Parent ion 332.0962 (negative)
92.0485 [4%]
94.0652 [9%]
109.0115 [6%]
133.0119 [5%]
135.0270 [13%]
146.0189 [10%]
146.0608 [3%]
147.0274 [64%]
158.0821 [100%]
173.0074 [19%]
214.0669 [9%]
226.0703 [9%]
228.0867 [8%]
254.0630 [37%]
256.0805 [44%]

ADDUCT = [M-H]-
NEUTRAL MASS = 333.1035
CANDIDATE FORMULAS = C17H19NO4S (0.0 ppm), C10H14ClF2N9 (+1.8 ppm), C12H26Cl2NO3P (+2.2 ppm), C9H15F4N5O4 (-7.6 ppm), C13H15N7O2S (+8.1 ppm); 66 CHNOPSFCl formulas within 10 ppm
FORMULA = C17H19NO4S
FRAGMENTS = 256.0805 C15H14NOS-; 254.0630 C15H12NOS-; 173.0074 C10H5OS-; 158.0821 C7H12NO3-; 147.0274 C9H7S-
SMILES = COCC1(C(=O)O)CCN(C(=O)Cc2csc3ccccc23)C1
INSTRUMENT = Bruker timsTOF Pro 2
COLLISION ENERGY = 40 eV
CCS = 193.4
